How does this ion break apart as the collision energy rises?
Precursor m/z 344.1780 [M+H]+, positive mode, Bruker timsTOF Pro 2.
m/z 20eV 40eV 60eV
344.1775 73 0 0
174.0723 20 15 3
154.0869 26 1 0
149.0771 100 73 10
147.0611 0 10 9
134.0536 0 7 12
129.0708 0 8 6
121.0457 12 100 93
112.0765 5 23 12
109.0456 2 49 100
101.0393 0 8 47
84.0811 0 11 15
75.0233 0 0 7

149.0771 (C10H10F+) is most intense at low collision energy but is overtaken by 109.0456 (C7H6F+) at high collision energy.
{"fragments": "149.0771 C10H10F+, 147.0611 C10H8F+, 134.0536 C9H7F+, 121.0457 C8H6F+, 112.0765 C6H10NO+, 109.0456 C7H6F+, 84.0811 C5H10N+", "formula": "C19H22FN3O2", "smiles": "CC(=O)N1CCCC(c2nc(C3(c4ccc(F)cc4)CCC3)no2)C1", "name": "1-(3-{3-[1-(4-fluorophenyl)cyclobutyl]-1,2,4-oxadiazol-5-yl}piperidin-1-yl)ethan-1-one"}
